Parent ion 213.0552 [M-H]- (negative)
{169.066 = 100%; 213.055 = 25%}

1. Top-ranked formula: C13H10O3
2. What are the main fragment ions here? 169.066 C12H9O-
3. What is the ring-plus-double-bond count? 9
4. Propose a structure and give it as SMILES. O=C(O)c1ccc(-c2cccc(O)c2)cc1
5. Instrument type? Orbitrap ID-X
6. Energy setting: stepped or merged NCE 20/30/60
